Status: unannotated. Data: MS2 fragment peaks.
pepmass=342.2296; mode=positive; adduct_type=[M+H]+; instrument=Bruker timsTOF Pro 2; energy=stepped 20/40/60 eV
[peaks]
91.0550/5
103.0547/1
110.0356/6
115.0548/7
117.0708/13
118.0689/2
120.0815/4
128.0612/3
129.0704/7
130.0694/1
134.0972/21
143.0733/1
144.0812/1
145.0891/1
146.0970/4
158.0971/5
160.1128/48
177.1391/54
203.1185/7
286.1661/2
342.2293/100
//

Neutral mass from [M+H]+: 342.2296 - 1.0073 = 341.2223 Da.
Accurate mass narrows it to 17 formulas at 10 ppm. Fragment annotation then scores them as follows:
C16H28FN5O2 -1.1 ppm, 82%
C19H27N5O +2.2 ppm, 97%
C16H31N5OS -7.6 ppm, 84%
Of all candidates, C19H27N5O explains the product ions best (+2.2 ppm, RDBE 9).
The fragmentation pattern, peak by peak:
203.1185 C12H15N2O+, loss of C7H13N3
177.1391 C11H17N2+, loss of C8H11N3O
160.1128 C11H14N+, loss of C8H14N4O
134.0972 C9H12N+, loss of C10H16N4O
129.0704 C10H9+, loss of C9H19N5O
117.0708 C9H9+, loss of C10H19N5O
115.0548 C9H7+, loss of C10H21N5O
Which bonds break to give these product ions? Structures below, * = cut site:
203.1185 *C(=O)NC1CCN(C)C1c1ccccc1
177.1391 *NC1CCN(C)C1c1ccccc1
160.1128 *C1CCN(C)C1c1ccccc1
134.0972 *CN(C)C(*)c1ccccc1
Match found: C19H27N5O / CN1CCC(NC(=O)Nc2cnn(C(C)(C)C)c2)C1c1ccccc1
